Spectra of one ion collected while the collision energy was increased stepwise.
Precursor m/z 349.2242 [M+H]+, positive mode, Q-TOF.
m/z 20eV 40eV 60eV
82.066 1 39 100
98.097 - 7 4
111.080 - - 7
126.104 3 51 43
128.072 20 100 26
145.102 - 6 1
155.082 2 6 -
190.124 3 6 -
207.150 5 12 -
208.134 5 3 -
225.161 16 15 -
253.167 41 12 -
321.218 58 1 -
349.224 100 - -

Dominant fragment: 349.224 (C18H29N4O3+) at low energy, 82.066 (C5H8N+) at high energy.
{"fragments": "253.167 C12H21N4O2+; 128.072 C6H10NO2+; 126.104 C6H12N3+; 82.066 C5H8N+", "formula": "C18H28N4O3", "smiles": "CC(C)(C)c1cn(C2CC(C(=O)O)CC2NC(=O)C2CCCC2)nn1"}
